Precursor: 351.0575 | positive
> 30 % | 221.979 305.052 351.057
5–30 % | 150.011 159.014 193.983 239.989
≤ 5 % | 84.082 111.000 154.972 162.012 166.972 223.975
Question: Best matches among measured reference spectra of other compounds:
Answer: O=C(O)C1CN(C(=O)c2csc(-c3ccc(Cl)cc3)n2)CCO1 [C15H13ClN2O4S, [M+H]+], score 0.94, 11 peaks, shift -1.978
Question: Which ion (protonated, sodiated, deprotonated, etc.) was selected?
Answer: [M+H]+
Question: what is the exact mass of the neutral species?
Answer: 350.0492
Question: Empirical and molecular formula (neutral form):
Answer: C16H15ClN2O3S
Question: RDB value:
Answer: 10
Question: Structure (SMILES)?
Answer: CC1(C(=O)O)CCN(C(=O)c2csc(-c3cccc(Cl)c3)n2)C1
Question: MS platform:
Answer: Bruker timsTOF Pro 2
Question: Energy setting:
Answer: stepped 20/40/60 eV
Question: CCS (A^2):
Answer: 182.3
